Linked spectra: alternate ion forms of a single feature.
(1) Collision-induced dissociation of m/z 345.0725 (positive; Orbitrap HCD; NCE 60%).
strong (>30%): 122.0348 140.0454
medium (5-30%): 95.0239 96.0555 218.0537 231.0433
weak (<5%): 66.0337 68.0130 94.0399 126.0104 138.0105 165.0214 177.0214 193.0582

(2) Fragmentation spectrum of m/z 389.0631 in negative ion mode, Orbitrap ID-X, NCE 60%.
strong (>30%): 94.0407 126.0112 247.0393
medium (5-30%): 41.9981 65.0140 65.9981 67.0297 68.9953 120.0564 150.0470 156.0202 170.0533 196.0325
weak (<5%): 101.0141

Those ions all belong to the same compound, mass 344.0652 from 345.0725 as [M+H]+, 344.0649 from 389.0631 as [M+HCOO]-.
Neutral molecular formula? C14H12ClF3N4O
Exercise: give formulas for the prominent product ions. from the [M+H]+ precursor, 231.0433 C11H8ClN4+; 218.0537 C8H7F3N3O+; 122.0348 C5H4N3O+; 96.0555 C4H6N3+; 95.0239 C4H3N2O+
2D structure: O=C(Nc1ccc(Cl)cc1)c1cnn2c1NCCC2C(F)(F)F
